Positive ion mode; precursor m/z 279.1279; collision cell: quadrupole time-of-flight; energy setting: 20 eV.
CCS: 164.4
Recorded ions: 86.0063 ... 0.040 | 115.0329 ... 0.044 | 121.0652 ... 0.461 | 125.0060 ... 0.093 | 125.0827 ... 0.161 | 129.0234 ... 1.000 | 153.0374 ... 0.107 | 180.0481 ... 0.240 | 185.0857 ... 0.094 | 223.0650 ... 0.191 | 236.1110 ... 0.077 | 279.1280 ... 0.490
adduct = [M+H]+
formula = C13H18N4OS
smiles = CC(C)Cn1nnnc1SCCOc1ccccc1
